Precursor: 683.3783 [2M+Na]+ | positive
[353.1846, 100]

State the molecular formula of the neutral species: C19H26N2O3
Which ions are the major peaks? 353.1846 C19H26N2NaO3+
Which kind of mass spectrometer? Bruker timsTOF Pro 2
CE: 40 eV
Collision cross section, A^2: 263.4
